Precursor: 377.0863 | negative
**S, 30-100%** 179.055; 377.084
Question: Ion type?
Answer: [M+Cl]-
Question: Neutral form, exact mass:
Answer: 342.1162
Question: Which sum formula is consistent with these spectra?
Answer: C12H22O11
Question: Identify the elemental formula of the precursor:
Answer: C12H22ClO11-
Question: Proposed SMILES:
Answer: OCC1OC(OCC2OC(O)C(O)C(O)C2O)C(O)C(O)C1O
Question: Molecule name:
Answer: melibiose
Question: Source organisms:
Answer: Escherichia coli, Homo sapiens, Gentiana lutea, Acanthophyllum gypsophiloides and others
Question: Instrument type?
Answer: Orbitrap ID-X
Question: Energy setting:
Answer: NCE 20
